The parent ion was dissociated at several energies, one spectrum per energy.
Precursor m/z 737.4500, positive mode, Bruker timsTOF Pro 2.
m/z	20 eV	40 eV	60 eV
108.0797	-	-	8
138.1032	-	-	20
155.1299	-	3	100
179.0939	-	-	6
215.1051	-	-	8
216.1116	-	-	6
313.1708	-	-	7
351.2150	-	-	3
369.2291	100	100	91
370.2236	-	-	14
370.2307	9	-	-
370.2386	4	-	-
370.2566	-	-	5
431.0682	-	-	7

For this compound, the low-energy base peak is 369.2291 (C21H29N4O2+) and the high-energy base peak is 155.1299 (C7H15N4+).
{"adduct": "[2M+H]+", "fragments": "369.2291 C21H29N4O2+; 155.1299 C7H15N4+; 138.1032 C7H12N3+", "formula": "C21H28N4O2", "smiles": "c1ccc2c(c1)OC(C)(C)CC21CC1C(=O)NCc1nnc(C(C)C)n1C"}
